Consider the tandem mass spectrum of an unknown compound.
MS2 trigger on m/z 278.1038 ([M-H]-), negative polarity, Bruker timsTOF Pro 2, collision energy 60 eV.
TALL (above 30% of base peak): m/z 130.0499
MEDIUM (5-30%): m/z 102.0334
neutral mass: 279.1107
precursor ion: C14H16NO5-
fragments: 130.0499 C5H8NO3-; 102.0334 C7H4N-
formula: C14H17NO5
rdbe: 7
groups: carboxylic acid, amide, methoxy, benzene ring, morpholine
smiles: COC(C(=O)N1CCOC(C(=O)O)C1)c1ccccc1
